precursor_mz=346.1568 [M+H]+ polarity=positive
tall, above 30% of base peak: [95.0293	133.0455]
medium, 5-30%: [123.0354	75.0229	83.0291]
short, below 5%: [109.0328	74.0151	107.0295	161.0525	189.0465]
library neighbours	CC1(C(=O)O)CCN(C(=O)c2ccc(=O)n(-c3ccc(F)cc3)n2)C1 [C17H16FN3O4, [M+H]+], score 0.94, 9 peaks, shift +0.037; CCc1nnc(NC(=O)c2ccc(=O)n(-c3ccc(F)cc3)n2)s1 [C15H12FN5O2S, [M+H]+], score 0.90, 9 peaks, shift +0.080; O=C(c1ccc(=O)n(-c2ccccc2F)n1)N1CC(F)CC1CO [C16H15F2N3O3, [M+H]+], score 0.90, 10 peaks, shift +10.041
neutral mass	345.1489
formula	C18H20FN3O3
fragments	95.0293 C6H4F+, 75.0229 C6H3+
groups	amide, benzene ring, aryl fluoride
name	N-ethyl-1-(4-fluorophenyl)-6-oxo-N-[(oxolan-3-yl)methyl]-1,6-dihydropyridazine-3-carboxamide
smiles	C1CC(CN(CC)C(=O)c2ccc(=O)n(-c3ccc(F)cc3)n2)CO1
instrument	Bruker timsTOF Pro 2
collision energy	60 eV
ccs	182.8
